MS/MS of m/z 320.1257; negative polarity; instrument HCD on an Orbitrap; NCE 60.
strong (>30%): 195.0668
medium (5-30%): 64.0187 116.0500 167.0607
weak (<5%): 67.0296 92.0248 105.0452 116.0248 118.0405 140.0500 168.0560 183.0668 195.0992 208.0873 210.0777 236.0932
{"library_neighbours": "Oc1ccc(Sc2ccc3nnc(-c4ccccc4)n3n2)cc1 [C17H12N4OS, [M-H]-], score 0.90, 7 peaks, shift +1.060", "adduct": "[M-H]-", "neutral_mass": "321.1338", "candidate_formulas": "C15H25ClFNOS (+0.1 ppm), C13H21F2N3O2S (+2.2 ppm), C16H15N7O (-2.6 ppm), C13H24NO6P (-3.6 ppm); 22 CHNOPSFCl formulas within 5 ppm", "formula": "C16H15N7O", "rdbe": "13", "groups": "alcohol, benzene ring, pyrazole", "smiles": "OCCn1cc(Nc2ccc3nnc(-c4ccccc4)n3n2)cn1"}
